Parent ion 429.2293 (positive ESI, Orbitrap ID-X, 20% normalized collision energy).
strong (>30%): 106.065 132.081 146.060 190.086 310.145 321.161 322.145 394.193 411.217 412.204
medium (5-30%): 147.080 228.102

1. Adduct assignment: [M+H]+
2. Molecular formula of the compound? C26H28N4O2
3. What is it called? CORIN
4. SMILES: Nc1ccccc1NC(=O)c1ccc(CCCC(=O)Nc2ccc(C3CC3N)cc2)cc1
